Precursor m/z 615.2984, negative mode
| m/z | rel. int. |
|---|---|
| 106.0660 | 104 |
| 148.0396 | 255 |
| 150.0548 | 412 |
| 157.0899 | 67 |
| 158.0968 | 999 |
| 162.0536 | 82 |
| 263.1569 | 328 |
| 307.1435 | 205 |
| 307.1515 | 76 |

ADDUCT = [2M-H]-
FORMULA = C19H20N2O2
SMILES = Cc1cc(C)c2cc(CNCc3ccc(C(=O)O)cc3)[nH]c2c1
INSTRUMENT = Bruker timsTOF Pro 2
COLLISION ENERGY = 60 eV
CCS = 254.3
